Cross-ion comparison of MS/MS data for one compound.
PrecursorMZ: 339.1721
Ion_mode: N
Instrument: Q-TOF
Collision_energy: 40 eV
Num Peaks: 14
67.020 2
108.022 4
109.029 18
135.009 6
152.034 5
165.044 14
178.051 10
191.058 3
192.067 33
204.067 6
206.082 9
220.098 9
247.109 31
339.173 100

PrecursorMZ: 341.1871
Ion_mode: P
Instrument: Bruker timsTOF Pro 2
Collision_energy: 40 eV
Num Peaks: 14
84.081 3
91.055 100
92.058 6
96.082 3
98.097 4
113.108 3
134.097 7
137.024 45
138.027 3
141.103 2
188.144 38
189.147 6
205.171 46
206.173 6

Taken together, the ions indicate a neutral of 340.1794 from 339.1721 as [M-H]-, 340.1798 from 341.1871 as [M+H]+.
Candidate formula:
C20H24N2O3
Identify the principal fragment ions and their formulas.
from the [M+H]+ precursor, 205.171 C13H21N2+; 188.144 C13H18N+; 137.024 C7H5O3+; 134.097 C9H12N+; 91.055 C7H7+
Best-matching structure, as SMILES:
O=C(NCC1CCCN(Cc2ccccc2)C1)c1ccc(O)cc1O
Substance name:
N-[(1-benzylpiperidin-3-yl)methyl]-2,4-dihydroxybenzamide
